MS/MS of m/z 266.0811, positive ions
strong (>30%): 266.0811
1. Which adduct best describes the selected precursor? [M]+
2. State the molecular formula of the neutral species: C16H12NO3+
3. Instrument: Orbitrap ID-X
4. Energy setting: NCE 20
